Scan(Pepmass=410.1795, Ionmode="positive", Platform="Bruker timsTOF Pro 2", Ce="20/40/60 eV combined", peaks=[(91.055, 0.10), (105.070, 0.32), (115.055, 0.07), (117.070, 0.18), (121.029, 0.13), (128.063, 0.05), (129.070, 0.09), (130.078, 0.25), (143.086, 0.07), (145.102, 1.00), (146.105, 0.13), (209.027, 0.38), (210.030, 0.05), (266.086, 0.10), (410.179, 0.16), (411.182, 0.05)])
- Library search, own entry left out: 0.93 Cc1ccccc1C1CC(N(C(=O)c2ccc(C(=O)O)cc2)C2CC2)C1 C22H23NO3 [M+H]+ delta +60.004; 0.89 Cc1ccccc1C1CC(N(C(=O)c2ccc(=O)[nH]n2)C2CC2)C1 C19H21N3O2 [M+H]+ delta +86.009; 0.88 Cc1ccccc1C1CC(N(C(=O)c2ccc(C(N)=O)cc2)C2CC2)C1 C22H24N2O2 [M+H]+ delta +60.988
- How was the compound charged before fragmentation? [M+H]+
- Formula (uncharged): C24H27NO3S
- Formula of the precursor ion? C24H28NO3S+
- Can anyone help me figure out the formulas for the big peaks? 209.027 C10H9O3S+, 145.102 C11H13+, 105.070 C8H9+
- Are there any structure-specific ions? 91.055 = benzyl/tropylium
- Please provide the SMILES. C1C(c2ccccc2C)CC1N(C(=O)c1ccc(S(=O)(=O)C2CC2)cc1)C1CC1
